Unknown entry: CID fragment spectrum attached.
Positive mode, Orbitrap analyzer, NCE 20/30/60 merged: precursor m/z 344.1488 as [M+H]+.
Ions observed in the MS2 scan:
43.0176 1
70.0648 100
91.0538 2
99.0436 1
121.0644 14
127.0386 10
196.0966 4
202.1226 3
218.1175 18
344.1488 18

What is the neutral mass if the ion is [M+H]+? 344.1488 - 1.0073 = 343.1415 Da.
Within 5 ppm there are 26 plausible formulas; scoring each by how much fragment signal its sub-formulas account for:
C14H22ClN5O3 +1.2 ppm, 99%
C19H21NO5 -1.3 ppm, 99%
C13H22N5O4P +1.7 ppm, 99%
C12H18FN7O4 +3.2 ppm, 99%
C16H22FNO6 -4.6 ppm, 99%
Rather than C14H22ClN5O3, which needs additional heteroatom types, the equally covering C19H21NO5 is selected (-1.3 ppm, RDBE 10).
Fragments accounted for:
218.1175 C13H16NO2+, loss of C6H6O3
202.1226 C13H16NO+, loss of C6H6O4
196.0966 C10H14NO3+, loss of C9H8O2
127.0386 C6H7O3+, loss of C13H15NO2
121.0644 C8H9O+, loss of C11H13NO4
70.0648 C4H8N+, loss of C15H14O5; pyrrolinium (proline/pyrrolidine immonium)
Structural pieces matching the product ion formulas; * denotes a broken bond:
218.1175 *C1CCN(C(=O)Cc2cccc(OC)c2)C1
196.0966 *N1CCC(Oc2cc(C)oc(=O)c2)C1
127.0386 *Oc1cc(C)oc(=O)c1
121.0644 *Cc1cccc(OC)c1
Correct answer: c1c(OC2CCN(C(=O)Cc3cccc(OC)c3)C2)cc(C)oc1=O with formula C19H21NO5
